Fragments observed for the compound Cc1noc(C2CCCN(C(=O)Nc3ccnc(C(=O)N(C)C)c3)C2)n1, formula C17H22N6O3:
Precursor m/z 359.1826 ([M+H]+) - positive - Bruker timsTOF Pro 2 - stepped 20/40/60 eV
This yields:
MZ;RelativeIntensity;ion
91.030;0.03;C5H3N2+
119.025;0.66;C6H3N2O+
137.035;0.03;C6H5N2O2+
139.087;0.05;C7H11N2O+
147.020;0.20;C7H3N2O2+
168.114;0.35;C8H14N3O+
192.078;1.00;C9H10N3O2+
Ion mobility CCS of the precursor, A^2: 186.2
